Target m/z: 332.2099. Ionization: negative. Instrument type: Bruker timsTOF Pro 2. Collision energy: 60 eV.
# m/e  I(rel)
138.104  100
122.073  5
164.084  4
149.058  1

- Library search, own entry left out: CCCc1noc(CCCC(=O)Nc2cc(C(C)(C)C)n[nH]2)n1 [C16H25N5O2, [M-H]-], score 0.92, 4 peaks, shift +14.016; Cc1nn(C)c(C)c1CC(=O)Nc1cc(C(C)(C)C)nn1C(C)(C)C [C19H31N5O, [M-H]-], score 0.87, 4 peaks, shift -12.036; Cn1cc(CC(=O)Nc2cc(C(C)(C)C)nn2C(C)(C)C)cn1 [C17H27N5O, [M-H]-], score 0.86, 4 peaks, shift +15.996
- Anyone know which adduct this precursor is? [M-H]-
- From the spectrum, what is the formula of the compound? C17H27N5O2
- Parent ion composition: C17H26N5O2-
- Molecular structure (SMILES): CC(C)(C)c1cc(NC(=O)CCCc2nc(C(C)(C)C)no2)[nH]n1
